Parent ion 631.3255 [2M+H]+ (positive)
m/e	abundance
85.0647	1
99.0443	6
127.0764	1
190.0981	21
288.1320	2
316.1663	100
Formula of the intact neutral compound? C17H21N3O3. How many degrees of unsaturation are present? 9. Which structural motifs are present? amide; benzene ring. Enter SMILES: CCOC1CC(c2nc(-c3cccc(C(=O)N(C)C)c3)no2)C1. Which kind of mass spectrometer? Bruker timsTOF Pro 2. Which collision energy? 40 eV. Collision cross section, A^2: 252.8.
